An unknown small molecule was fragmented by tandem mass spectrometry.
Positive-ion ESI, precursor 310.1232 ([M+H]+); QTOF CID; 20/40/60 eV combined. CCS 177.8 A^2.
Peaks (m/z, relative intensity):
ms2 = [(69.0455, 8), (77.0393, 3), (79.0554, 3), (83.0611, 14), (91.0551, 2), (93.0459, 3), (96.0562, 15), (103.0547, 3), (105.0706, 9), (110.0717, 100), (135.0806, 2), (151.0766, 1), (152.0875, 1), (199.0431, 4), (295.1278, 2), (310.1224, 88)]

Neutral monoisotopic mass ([M+H]+): 310.1232 - 1.0073 = 309.1159 Da
Accurate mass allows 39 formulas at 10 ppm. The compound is C14H19N3O3S (+3.9 ppm, 7 rings plus double bonds).
Consistent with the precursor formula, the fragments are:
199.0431 C9H11O3S+, loss of C5H9N3
110.0717 C5H8N3+, loss of C9H12O3S
105.0706 C8H9+, loss of C6H11N3O3S
96.0562 C4H6N3+, loss of C10H14O3S
83.0611 C4H7N2+, loss of C10H13NO3S
69.0455 C3H5N2+, loss of C11H15NO3S
Fragment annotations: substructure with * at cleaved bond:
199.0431 *S(=O)(=O)c1cc(C)c(OC)c(C)c1
110.0717 *N(C)c1cnn(C)c1
105.0706 *c1cc(C)c(*)c(C)c1
83.0611 *c1cnn(C)c1
Taken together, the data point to COc1c(C)cc(S(=O)(=O)N(C)c2cnn(C)c2)cc1C (C14H19N3O3S).
